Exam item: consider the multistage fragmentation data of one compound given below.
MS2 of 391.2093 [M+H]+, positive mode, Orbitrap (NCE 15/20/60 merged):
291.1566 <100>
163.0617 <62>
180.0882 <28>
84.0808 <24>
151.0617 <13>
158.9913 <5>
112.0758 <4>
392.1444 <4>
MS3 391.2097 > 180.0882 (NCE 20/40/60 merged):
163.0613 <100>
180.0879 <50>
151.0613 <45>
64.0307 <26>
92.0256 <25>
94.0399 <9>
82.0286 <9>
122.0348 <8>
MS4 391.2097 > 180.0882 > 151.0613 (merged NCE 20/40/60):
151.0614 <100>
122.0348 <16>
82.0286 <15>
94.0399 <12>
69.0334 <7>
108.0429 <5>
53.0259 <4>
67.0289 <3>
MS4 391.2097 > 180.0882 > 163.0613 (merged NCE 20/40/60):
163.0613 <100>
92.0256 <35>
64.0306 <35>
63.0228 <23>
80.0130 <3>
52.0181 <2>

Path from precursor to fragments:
C18H27N6O4+ -(C11H17NO3)-> C7H10N5O+ -(CH3N)-> C6H7N4O+
C18H27N6O4+ -(C11H17NO3)-> C7H10N5O+ -(H3N)-> C7H7N4O+
Suggest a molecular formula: C18H26N6O4. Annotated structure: COc1ccc2nnc(CNC(=O)C3CCCN(C(=O)OC(C)(C)C)C3)n2n1.
